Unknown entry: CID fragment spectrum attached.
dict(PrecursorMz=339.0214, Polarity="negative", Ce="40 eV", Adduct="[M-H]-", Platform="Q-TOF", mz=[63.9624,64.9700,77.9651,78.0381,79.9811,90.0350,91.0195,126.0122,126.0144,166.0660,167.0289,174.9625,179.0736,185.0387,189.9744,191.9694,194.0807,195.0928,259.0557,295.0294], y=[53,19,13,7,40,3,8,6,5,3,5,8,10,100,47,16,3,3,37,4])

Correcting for [M-H]-, the parent compound comes out at 339.0214 + 1.0073 = 340.0287 Da.
Tolerance 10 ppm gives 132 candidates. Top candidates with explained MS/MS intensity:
C14H13ClN2O4S +0.6 ppm, 100%
C13H13N2O5PS +1.2 ppm, 100%
C11H15F2N2O2PS2 +1.8 ppm, 100%
Candidates C14H13ClN2O4S and C13H13N2O5PS explain the spectrum equally; C14H13ClN2O4S is correct (+0.6 ppm, RDBE 9).
Top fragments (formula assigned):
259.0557 C13H11N2O2S-, loss of CHClO2
189.9744 C6H5ClNO2S-, loss of C8H7NO2
185.0387 C7H9N2O2S-, loss of C7H3ClO2
79.9811 H2NO2S-, loss of C14H10ClNO2
63.9624 O2S-, loss of C14H12ClN2O2
Annotation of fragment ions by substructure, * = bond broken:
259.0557 *c1ccc(*)c(S(=O)(=O)NC(C)c2ccccn2)c1
189.9744 *NS(=O)(=O)c1cc(*)ccc1Cl
185.0387 *S(=O)(=O)NC(C)c1ccccn1
79.9811 *NS(*)(=O)=O
So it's c1cc(Cl)c(S(=O)(=O)NC(C)c2ccccn2)cc1C(=O)O, which fits C14H13ClN2O4S.
